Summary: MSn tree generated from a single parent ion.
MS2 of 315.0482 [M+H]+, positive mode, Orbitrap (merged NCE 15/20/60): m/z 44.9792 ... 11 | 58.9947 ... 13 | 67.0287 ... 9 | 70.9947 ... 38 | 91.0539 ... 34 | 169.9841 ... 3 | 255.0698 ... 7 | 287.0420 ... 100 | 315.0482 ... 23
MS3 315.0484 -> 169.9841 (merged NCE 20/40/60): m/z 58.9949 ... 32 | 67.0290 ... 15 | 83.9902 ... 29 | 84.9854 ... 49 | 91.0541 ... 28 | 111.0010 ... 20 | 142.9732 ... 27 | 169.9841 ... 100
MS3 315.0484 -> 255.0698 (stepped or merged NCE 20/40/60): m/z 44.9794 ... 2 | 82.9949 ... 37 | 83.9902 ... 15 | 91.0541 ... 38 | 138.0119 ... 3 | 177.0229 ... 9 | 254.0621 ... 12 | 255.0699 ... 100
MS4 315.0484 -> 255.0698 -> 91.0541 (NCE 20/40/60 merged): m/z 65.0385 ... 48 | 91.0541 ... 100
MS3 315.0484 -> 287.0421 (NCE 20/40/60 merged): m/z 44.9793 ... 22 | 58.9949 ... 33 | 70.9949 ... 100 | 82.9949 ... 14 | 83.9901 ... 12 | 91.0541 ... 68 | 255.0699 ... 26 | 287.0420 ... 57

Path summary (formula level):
C13H11N6S2+ -(N2S)-> C13H11N4S+ -(C6H4N4S)-> C7H7+
C13H11N6S2+ -(N2)-> C13H11N4S2+
Elemental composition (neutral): C13H10N6S2. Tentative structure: Cc1nnsc1-c1nn2c(Cc3ccccc3)nnc2s1.
